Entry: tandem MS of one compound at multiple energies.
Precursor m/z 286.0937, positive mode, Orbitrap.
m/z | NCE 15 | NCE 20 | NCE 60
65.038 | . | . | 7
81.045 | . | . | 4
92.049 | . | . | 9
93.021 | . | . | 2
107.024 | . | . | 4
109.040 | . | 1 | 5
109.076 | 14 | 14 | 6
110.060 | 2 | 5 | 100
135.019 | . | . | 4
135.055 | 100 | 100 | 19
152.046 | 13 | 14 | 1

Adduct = [M+H]+
Formula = C13H11N5O3
Smiles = N(Cc1ccccn1)C(=O)Nc1nnc(-c2ccco2)o1
